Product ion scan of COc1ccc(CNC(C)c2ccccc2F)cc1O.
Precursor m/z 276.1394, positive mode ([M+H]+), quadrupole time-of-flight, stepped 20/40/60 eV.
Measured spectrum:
137.0608,100 = C8H9O2+; 122.0368,16 = C7H6O2+; 94.0417,15 = C6H6O+
